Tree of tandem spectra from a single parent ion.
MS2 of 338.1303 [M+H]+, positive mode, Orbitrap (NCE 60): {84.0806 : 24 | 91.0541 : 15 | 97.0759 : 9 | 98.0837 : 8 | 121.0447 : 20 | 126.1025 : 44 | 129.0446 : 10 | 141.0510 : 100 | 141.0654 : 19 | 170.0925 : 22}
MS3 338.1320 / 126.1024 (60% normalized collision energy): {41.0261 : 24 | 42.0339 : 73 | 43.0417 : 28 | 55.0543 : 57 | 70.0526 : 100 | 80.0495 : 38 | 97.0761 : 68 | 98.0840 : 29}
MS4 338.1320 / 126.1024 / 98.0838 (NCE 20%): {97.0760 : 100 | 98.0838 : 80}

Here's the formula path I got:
C16H18F2N3O3+, minus C10H6F2O3 gives C6H12N3+, minus CH2N gives C5H10N2+
- Identify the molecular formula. C16H17F2N3O3
- Structure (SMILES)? O=C(CCc1cccc(F)c1F)N1CCCC(c2n[nH]c(=O)o2)C1
